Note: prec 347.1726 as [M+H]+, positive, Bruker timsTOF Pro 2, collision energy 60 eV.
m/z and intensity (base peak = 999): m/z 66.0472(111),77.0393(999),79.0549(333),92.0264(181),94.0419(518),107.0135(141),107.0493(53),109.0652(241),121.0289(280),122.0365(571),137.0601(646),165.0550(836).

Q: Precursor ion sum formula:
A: C17H23N4O4+
Q: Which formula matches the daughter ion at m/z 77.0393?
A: C6H5+
Q: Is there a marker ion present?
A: 77.0393 = phenyl
Q: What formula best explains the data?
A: C17H22N4O4
Q: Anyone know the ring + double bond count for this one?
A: 9
Q: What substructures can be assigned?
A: amide, methoxy, benzene ring
Q: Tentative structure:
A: COc1ccc(C(=O)N(C)CC2OCCC2c2ncn[nH]2)cc1OC
